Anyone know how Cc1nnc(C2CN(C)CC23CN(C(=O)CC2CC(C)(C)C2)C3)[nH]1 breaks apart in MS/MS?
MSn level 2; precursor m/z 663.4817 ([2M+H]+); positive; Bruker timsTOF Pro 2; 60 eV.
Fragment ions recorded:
97.102 3 <C7H13+>
148.088 5 <C8H10N3+>
163.100 2
165.115 13 <C8H13N4+>
179.131 10
191.132 5
208.157 19 <C10H18N5+>
209.139 2
289.204 6 <C16H25N4O+>
332.245 100 <C18H30N5O+>
